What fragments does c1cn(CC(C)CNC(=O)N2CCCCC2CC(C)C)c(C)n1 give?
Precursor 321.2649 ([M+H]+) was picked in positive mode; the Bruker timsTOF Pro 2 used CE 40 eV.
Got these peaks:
ProductMz | 168.1388 | 239.2126 | 112.0764 | 180.1138 | 98.0607 | 126.0922 | 151.1121 | 123.1175
Relative intensity | 999 | 661 | 167 | 143 | 79 | 54 | 52 | 38
assignment | C10H18NO+ | C14H27N2O+ | C6H10NO+ | C9H14N3O+ | C5H8NO+ | C7H12NO+ | C10H15O+ | C9H15+
CCS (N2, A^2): 184.3
